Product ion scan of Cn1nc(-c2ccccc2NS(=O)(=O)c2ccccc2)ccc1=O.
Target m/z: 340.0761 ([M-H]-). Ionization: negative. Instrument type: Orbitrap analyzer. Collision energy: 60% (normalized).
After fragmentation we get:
63.962 16 O2S-
93.034 26
141.001 57 C6H5O2S-
158.072 15 C9H8N3-
170.061 100
198.067 87 C11H8N3O-
200.083 35 C11H10N3O-
340.076 19 C17H14N3O3S-
